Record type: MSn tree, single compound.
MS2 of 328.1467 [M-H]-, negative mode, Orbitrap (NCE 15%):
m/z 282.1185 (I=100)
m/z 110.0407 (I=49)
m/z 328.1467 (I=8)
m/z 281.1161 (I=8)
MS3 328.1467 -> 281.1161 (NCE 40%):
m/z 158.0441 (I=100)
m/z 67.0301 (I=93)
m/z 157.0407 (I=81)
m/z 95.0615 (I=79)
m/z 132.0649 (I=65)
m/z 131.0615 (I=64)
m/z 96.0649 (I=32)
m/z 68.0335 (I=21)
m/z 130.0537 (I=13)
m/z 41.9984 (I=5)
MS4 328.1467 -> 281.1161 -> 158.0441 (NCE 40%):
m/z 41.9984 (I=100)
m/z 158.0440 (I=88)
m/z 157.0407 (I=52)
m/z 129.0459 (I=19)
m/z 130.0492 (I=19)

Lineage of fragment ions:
C18H19FN3O2- -(C2H4F)-> C16H15N3O2-
Identify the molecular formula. C18H20FN3O2. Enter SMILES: COc1ccccc1N1CCC(NC(=O)Nc2cccc(F)c2)C1.
